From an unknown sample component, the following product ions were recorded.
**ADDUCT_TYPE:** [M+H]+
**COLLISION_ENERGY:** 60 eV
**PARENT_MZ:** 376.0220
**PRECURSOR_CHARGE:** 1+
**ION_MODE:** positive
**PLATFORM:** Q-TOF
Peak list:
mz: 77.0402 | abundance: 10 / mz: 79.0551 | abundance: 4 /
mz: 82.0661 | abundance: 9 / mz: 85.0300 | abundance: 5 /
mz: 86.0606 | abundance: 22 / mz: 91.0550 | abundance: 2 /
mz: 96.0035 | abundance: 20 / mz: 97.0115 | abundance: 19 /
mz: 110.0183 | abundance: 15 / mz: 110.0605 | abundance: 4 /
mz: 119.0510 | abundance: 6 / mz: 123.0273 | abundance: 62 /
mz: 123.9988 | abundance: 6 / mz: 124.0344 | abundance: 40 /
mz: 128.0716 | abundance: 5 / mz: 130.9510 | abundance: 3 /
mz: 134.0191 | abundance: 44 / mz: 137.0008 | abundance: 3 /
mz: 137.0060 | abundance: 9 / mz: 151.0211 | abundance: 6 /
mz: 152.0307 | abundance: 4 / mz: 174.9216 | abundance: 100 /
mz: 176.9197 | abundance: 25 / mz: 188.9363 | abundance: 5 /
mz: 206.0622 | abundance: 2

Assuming [M+H]+, subtracting the adduct gives 376.0220 - 1.0073 = 375.0147 Da for the neutral.
Allowing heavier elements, C14H18BrNO4S fits at +2.0 ppm (RDBE 6).
Product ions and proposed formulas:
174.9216 C5H4BrS+, loss of C9H15NO4
134.0191 C8H6S+, loss of C6H13BrNO4
124.0344 C7H8S+, loss of C7H11BrNO4
123.0273 C7H7S+, loss of C7H12BrNO4
86.0606 C4H8NO+, loss of C10H11BrO3S
Substructures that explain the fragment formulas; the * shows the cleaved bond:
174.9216 *Cc1ccc(Br)s1
124.0344 *CCCc1ccc(*)s1
123.0273 *CCCc1ccc(*)s1
86.0606 *C1CN(*)CCO1
Taken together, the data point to O=C(O)CC1CN(C(=O)CCCc2ccc(Br)s2)CCO1 (C14H18BrNO4S).
